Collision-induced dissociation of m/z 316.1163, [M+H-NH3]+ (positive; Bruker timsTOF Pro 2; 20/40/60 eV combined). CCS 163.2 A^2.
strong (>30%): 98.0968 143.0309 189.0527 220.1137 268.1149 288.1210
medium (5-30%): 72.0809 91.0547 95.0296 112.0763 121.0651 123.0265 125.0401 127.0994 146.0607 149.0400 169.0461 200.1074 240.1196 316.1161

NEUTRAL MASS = 332.1348
PRECURSOR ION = C15H17F3NO3+
FRAGMENTS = 288.1210 C14H17F3NO2+; 268.1149 C14H16F2NO2+; 189.0527 C9H8F3O+; 98.0968 C6H12N+; 72.0809 C4H10N+
NEUTRAL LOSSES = CO (carbon monoxide) to 288.1210
FORMULA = C15H19F3N2O3
RDBE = 6
GROUPS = amide, benzene ring, trifluoromethyl
SMILES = CC(Oc1ccccc1C(F)(F)F)C(=O)NCC(C)(C)C(N)=O
